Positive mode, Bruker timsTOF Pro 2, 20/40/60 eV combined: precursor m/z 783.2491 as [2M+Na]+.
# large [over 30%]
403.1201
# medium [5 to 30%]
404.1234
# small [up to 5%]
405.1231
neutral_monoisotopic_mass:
380.1292
Which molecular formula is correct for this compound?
C22H21ClN2O2
